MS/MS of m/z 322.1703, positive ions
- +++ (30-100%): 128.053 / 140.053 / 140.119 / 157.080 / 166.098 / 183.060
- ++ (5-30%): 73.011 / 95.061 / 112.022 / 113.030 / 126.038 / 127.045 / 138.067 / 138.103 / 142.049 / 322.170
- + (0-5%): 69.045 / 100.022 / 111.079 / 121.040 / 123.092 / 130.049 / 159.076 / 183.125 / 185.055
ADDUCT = [M+H]+
NEUTRAL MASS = 321.1623
FORMULA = C15H23N5OS
PRECURSOR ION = C15H24N5OS+
FRAGMENTS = 183.060 C8H11N2OS+, 166.098 C8H12N3O+, 157.080 C7H13N2S+, 140.053 C7H10NS+, 128.053 C6H10NS+
SMILES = CCn1nc(C)c(NC(=O)NCC(C)c2nc(C)cs2)c1C
INSTRUMENT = Bruker timsTOF Pro 2
COLLISION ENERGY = 20/40/60 eV combined
CCS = 178.3
